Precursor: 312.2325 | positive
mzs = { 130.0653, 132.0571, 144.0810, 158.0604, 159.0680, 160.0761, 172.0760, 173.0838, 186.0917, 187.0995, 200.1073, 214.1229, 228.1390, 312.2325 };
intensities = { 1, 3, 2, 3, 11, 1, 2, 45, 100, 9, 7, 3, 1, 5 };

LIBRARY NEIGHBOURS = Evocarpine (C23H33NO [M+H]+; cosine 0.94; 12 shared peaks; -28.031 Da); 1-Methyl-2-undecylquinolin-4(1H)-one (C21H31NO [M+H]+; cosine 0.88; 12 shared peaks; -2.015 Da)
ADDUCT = [M+H]+
CANDIDATE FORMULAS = C13H31ClFN5 (+0.1 ppm), C21H29NO (+1.0 ppm), C18H30FNO2 (-2.7 ppm); 5 CHNOPSFCl formulas within 5 ppm
FORMULA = C21H29NO
PRECURSOR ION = C21H30NO+
CLASS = Organoheterocyclic compounds > Quinolines and derivatives > Quinolones and derivatives
SMILES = CCCCC=CCCCCCc1cc(=O)c2ccccc2n1C
NAME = (Z)-1-Methyl-2-(undec-6-enyl)quinolin-4(1H)-one
REPORTED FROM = Tetradium ruticarpum
INSTRUMENT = Orbitrap ID-X
COLLISION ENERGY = NCE 60
